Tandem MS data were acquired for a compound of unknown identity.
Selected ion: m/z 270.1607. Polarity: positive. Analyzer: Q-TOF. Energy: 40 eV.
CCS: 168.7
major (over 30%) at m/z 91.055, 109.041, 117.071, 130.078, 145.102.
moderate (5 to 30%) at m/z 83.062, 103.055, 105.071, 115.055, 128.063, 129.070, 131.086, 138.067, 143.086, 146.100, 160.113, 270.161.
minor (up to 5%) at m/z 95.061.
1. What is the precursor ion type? [M+H]+
2. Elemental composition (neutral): C16H19N3O
3. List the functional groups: amide; benzene ring; pyrrolidine; pyrazole
4. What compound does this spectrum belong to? 1-methyl-5-(2-methyl-3-phenylpyrrolidine-1-carbonyl)-1H-pyrazole
5. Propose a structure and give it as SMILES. CC1C(c2ccccc2)CCN1C(=O)c1ccnn1C
